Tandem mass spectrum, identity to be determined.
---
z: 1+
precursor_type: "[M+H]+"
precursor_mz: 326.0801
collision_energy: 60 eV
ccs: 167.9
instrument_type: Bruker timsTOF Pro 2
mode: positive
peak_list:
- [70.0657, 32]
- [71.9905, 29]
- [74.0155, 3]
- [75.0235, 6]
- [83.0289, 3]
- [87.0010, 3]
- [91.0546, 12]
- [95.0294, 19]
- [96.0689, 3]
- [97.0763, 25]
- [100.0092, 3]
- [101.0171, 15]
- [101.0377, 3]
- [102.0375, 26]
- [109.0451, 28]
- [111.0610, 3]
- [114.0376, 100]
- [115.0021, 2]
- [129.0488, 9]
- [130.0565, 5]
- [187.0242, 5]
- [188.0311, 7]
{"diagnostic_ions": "109.0451 = fluorobenzyl, 70.0657 = pyrrolinium (proline/pyrrolidine immonium)", "formula": "C14H16FN3OS2", "rdbe": "8", "smiles": "Fc1ccc(OCCSc2nnc(N3CCCC3)s2)cc1"}
